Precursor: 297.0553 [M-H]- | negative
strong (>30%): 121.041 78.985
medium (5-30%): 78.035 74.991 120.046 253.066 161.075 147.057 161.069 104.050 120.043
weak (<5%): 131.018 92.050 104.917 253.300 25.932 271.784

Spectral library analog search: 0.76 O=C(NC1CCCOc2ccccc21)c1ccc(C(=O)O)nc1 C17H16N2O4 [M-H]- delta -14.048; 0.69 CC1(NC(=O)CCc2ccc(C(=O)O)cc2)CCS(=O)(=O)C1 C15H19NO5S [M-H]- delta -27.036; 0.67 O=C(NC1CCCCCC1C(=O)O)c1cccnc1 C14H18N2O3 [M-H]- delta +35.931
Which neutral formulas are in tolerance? C12H14N2O5S (+0.8 ppm), C12H20ClFOS2 (-0.8 ppm), C9H12F6O4 (-4.7 ppm), C8H5F3N10 (-8.4 ppm); 62 CHNOPSFCl formulas within 10 ppm
Write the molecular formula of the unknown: C12H14N2O5S
What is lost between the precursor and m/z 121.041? C6H8O4S
What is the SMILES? CC1(NC(=O)c2cccc(C(=O)O)n2)CCS(=O)(=O)C1
Which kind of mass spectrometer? Bruker timsTOF Pro 2
Collision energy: 40 eV
Collision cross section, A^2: 173.3
